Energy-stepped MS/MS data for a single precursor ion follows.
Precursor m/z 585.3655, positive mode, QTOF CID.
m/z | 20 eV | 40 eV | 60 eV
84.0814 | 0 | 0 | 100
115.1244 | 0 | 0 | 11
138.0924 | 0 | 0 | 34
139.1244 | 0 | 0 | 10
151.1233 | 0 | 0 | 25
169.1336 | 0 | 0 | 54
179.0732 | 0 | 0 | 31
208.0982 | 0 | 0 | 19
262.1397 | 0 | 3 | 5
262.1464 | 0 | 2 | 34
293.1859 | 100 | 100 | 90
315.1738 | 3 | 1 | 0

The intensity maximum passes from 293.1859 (C16H25N2O3+) at low energy to 84.0814 (C5H10N+) at high energy.
adduct: [2M+H]+
fragments: 293.1859 C16H25N2O3+, 262.1464 C15H20NO3+, 208.0982 C11H14NO3+, 179.0732 C13H9N+, 169.1336 C9H17N2O+, 151.1233 C9H15N2+, 138.0924 C8H12NO+, 115.1244 C6H15N2+
formula: C16H24N2O3
smiles: CNC1CCCN(C(=O)CCOc2ccccc2OC)C1
